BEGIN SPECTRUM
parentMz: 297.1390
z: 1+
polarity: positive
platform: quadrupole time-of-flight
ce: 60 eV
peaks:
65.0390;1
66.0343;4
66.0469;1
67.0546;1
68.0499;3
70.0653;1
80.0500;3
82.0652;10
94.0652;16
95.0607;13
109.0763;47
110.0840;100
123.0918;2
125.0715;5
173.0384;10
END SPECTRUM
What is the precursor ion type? [M+H]+. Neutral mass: 296.1307. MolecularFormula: C13H20N4O2S. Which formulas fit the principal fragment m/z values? 110.0840 C6H10N2+; 109.0763 C6H9N2+; 94.0652 C6H8N+. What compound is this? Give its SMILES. Cc1nn(C)c(C)c1S(=O)(=O)N(CCC#N)CC1CC1.
